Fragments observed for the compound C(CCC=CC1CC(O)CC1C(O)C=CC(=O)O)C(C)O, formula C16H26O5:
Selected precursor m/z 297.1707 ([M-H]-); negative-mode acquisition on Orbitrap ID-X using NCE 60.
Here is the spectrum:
# mass/charge	RA	annotation
41.0030	87	C2HO-
43.0186	100	C2H3O-
57.0342	91	C3H5O-
71.0499	20	C4H7O-
81.0343	43	C5H5O-
83.0500	100	C5H7O-
95.0500	41	C6H7O-
163.1126	30	C11H15O-
